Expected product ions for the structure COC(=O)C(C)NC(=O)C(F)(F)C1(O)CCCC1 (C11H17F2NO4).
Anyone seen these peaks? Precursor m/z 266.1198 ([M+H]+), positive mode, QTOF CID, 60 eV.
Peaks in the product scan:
Strong:
77.040 / 95.030 / 97.045
Medium:
75.024 / 77.021 / 117.051 / 125.040
Collision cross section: 153.6
